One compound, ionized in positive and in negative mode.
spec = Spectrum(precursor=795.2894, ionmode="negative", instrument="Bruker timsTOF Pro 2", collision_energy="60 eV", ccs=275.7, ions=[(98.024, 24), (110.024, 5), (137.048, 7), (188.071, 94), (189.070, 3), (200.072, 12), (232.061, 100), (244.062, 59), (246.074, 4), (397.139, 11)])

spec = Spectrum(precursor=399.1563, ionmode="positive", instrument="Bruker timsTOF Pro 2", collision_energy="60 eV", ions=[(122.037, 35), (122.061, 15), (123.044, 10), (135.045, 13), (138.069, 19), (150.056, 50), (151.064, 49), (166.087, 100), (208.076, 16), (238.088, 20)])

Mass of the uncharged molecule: 398.1483 from 795.2894 as [2M-H]-, 398.1490 from 399.1563 as [M+H]+.
{"formula": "C21H22N2O6", "fragments": "from the [2M-H]- precursor, 244.062 C13H10NO4-; 232.061 C12H10NO4-; 200.072 C12H10NO2-; 188.071 C11H10NO2-; 98.024 C4H4NO2-", "smiles": "COc1ccc(N2CC(C(=O)NCc3cccc(C(=O)O)c3)CC2=O)cc1OC"}
